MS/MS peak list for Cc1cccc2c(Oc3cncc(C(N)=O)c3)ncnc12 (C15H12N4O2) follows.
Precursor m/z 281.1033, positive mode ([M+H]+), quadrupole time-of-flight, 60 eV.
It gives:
Product m/z:
76.0180, 77.0022, 77.0387, 78.0334, 79.0177, 79.0545, 89.0383, 91.0542, 93.0447, 94.0295, 104.0132, 106.0652, 116.0500, 121.0398, 127.0544, 134.0609, 144.0444, 161.0712, 181.0771, 207.0809
RA:
33, 21, 100, 9, 11, 53, 28, 15, 11, 8, 19, 37, 46, 15, 4, 7, 17, 12, 4, 4
label:
C5H2N+, C5HO+, C6H5+, C5H4N+, C5H3O+, -, -, -, C5H5N2+, C5H4NO+, C6H2NO+, -, -, C6H5N2O+, -, -, C9H6NO+, C9H9N2O+, -, -
Collision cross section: 169.0
